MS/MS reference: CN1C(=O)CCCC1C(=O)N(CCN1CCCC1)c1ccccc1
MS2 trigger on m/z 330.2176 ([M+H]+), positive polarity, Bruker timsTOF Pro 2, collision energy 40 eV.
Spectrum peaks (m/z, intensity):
84.081 62 C5H10N+
98.096 40 C6H12N+
112.076 476 C6H10NO+
120.081 227 C8H10N+
148.076 999 C9H10NO+
